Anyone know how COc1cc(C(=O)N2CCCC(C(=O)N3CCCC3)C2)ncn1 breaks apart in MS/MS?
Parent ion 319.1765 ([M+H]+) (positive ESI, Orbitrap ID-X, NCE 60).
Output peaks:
m/z	Rel. Int. [%]
109.0392	100
42.0337	85
72.0804	65
166.0836	29
155.0446	28
68.0127	19
67.0539	18
